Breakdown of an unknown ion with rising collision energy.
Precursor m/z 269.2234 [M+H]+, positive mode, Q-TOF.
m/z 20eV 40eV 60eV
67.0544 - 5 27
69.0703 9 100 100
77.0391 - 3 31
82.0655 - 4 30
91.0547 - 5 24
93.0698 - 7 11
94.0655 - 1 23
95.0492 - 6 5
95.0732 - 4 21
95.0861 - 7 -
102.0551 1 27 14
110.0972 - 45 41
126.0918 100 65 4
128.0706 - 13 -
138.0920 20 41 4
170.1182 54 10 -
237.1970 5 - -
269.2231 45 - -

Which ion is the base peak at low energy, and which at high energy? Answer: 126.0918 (C7H12NO+) and 69.0703 (C5H9+), respectively.
{"fragments": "170.1182 C9H16NO2+; 138.0920 C8H12NO+; 128.0706 C6H10NO2+; 126.0918 C7H12NO+; 110.0972 C7H12N+; 95.0732 C6H9N+; 94.0655 C6H8N+; 93.0698 C7H9+", "formula": "C15H28N2O2", "smiles": "COCC1CCCCN(C(=O)N(C)C2CCCC2)C1", "name": "N-cyclopentyl-3-(methoxymethyl)-N-methylazepane-1-carboxamide"}
